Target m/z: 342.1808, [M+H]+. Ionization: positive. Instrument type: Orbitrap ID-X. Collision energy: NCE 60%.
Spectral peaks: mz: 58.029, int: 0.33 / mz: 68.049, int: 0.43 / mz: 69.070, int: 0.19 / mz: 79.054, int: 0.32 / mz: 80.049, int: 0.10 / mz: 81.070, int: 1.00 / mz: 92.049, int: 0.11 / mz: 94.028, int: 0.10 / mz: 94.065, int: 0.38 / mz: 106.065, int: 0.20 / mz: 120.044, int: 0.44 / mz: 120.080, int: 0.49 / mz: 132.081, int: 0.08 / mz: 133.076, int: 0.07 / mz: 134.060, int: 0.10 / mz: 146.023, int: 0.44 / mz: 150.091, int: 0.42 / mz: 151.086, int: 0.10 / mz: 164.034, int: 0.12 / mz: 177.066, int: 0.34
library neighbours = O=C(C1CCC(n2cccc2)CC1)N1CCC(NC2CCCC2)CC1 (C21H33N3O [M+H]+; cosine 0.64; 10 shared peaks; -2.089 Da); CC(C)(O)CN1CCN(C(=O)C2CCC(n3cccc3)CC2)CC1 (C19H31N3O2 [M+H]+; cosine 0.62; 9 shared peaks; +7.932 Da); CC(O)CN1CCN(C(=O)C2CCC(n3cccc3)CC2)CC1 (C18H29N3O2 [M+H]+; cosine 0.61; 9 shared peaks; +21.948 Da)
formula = C19H23N3O3
fragments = 177.066 C9H9N2O2+; 150.091 C9H12NO+; 146.023 C8H4NO2+; 120.080 C8H10N+; 120.044 C7H6NO+; 94.065 C6H8N+; 81.070 C6H9+; 68.049 C4H6N+
smiles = CNC(=O)c1cccc(NC(=O)CC2(n3cccc3)CCOCC2)c1
name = N-methyl-3-({[4-(1H-pyrrol-1-yl)tetrahydro-2H-pyran-4-yl]acetyl}amino)benzamide
